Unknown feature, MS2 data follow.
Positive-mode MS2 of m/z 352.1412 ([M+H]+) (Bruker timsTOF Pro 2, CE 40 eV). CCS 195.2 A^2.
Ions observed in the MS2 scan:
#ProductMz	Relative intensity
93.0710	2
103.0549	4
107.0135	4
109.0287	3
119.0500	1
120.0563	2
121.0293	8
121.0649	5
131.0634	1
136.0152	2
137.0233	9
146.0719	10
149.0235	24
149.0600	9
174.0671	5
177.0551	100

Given [M+H]+, one obtains M = 352.1412 - 1.0073 = 351.1339 Da.
65 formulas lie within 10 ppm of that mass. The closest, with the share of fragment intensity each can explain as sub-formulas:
C15H18FN5O4 -1.0 ppm, 100%
C18H17N5O3 +2.2 ppm, 99%
C16H22N3O4P -2.5 ppm, 100%
C17H22ClN3O3 -3.0 ppm, 100%
Tied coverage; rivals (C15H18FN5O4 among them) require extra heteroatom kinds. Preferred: C18H17N5O3, +2.2 ppm, RDBE 13.
Fragment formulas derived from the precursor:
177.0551 C10H9O3+, loss of C8H9N5
149.0600 C9H9O2+, loss of C9H9N5O
149.0235 C8H5O3+, loss of C10H13N5
137.0233 C7H5O3+, loss of C11H13N5
121.0649 C8H9O+, loss of C10H9N5O2
121.0293 C7H5O2+, loss of C11H13N5O
107.0135 C6H3O2+, loss of C12H15N5O
Structure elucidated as Cc1c(NC(=O)c2ccc3c(c2)OCCCO3)cccc1-n1cnnn1; its formula is C18H17N5O3.
